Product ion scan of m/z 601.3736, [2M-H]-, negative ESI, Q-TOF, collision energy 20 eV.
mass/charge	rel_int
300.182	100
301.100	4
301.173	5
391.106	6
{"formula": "C16H23N5O", "precursor_ion": "C32H45N10O2-"}
